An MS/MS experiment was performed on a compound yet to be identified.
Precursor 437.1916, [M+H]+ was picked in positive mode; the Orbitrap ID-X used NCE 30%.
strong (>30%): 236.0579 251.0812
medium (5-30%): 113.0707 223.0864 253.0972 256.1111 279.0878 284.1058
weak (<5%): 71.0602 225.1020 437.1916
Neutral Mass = 436.1859
Precursor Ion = C22H25N6O4+
Fragments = 279.0878 C15H11N4O2+, 113.0707 C5H9N2O+
Formula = C22H24N6O4
Rdbe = 14
Groups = amide, methoxy, carbamate, benzene ring, pyridine, piperazine
Smiles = CCOC(=O)N1CCN(C(=O)c2nnn(-c3ccccc3OC)c2-c2ccccn2)CC1
